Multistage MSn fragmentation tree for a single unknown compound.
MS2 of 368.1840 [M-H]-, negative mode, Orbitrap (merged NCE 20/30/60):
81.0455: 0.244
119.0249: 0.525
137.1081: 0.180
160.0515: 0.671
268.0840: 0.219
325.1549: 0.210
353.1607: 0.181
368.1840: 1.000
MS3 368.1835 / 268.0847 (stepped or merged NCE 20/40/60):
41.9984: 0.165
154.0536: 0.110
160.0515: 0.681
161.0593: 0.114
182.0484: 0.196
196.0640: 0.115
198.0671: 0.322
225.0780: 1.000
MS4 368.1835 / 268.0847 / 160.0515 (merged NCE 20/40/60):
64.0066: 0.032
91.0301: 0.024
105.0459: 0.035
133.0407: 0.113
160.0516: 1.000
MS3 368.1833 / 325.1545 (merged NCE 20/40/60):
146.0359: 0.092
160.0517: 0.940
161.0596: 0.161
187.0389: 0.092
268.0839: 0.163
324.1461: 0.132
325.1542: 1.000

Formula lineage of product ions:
C18H22N7O2-, minus CH3N2 gives C17H19N5O2-
From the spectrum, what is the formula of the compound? C18H23N7O2. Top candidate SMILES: COc1ccc(NC(=O)c2cnn(C(C)(C)C)c2C)cc1-n1nnnc1C.
